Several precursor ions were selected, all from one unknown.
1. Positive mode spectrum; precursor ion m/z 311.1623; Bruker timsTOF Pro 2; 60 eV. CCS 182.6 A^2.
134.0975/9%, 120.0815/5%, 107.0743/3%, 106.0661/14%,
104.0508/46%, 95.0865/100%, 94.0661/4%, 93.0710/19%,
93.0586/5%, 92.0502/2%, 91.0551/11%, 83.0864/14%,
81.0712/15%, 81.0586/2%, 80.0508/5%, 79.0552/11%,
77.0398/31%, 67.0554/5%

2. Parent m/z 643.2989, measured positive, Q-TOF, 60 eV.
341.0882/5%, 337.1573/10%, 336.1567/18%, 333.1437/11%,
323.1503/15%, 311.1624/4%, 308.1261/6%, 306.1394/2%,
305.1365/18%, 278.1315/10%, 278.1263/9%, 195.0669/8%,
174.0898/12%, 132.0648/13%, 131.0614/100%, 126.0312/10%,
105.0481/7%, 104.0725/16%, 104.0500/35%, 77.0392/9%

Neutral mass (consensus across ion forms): 310.1550 from 311.1623 as [M+H]+; 310.1548 from 643.2989 as [2M+Na]+
- Which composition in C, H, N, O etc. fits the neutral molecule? C16H18N6O
- Assigned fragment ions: from the [M+H]+ precursor, 83.0864 C6H11+; 81.0712 C6H9+; 79.0552 C6H7+; 77.0398 C6H5+; 67.0554 C5H7+
- Compound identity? 2-[(5-cyclohexyl-1,2,4-oxadiazol-3-yl)methyl]-5-phenyl-2H-1,2,3,4-tetrazole
- Which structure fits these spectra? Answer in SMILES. C1CCCC(c2nc(Cn3nnc(-c4ccccc4)n3)no2)C1
